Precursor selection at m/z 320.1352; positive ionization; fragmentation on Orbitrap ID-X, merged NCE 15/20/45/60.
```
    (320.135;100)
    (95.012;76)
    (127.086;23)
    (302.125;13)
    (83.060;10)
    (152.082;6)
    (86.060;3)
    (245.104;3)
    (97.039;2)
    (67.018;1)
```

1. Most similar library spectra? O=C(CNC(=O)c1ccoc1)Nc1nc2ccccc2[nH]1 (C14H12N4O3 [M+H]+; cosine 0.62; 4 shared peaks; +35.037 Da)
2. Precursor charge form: [M+H]+
3. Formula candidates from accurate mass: C12H25ClF2NO2P (-0.1 ppm), C14H17N5O4 (-0.4 ppm), C8H23Cl2N7O2 (-3.5 ppm), C10H24F2N3O2PS (-4.9 ppm); 21 CHNOPSFCl formulas within 5 ppm
4. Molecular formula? C14H17N5O4
5. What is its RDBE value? 9
6. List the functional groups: amide, methoxy, morpholine, furan
7. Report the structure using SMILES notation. COc1nc(CNC(=O)c2ccoc2)nc(N2CCOCC2)n1
